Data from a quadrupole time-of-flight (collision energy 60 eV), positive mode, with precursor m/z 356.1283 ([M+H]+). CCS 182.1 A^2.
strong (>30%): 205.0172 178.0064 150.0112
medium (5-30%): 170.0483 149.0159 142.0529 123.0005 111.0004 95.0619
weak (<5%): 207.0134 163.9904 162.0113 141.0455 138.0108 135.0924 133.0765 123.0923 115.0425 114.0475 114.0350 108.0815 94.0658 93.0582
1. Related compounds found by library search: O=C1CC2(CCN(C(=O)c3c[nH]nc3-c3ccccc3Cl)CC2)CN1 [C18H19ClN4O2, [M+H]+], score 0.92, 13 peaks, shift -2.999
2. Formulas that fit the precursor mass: C18H18ClN5O (+2.9 ppm), C18H26ClNS2 (+4.2 ppm), C13H18FN7O2S (-4.6 ppm), C13H20F3N3O3S (+9.2 ppm), C19H21N3S2 (+9.4 ppm); 81 CHNOPSFCl formulas within 10 ppm
3. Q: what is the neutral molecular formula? C18H18ClN5O
4. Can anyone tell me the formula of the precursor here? C18H19ClN5O+
5. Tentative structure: Cn1cc(C2CCN(C(=O)c3c[nH]nc3-c3ccccc3Cl)C2)cn1
